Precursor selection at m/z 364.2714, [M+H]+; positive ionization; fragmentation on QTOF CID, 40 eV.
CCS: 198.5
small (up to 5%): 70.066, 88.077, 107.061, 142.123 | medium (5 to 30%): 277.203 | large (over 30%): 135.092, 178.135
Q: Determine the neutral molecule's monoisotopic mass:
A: 363.2634
Q: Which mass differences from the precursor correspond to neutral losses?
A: C4H9NO (morpholine) to 277.203
Q: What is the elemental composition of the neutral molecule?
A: C19H33N5O2
Q: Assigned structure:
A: Cn1cc(C2CCN(CC(=O)NCC(C)(C)N3CCOCC3)CC2)cn1
Q: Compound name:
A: 2-[4-(1-methyl-1H-pyrazol-4-yl)piperidin-1-yl]-N-[2-methyl-2-(morpholin-4-yl)propyl]acetamide
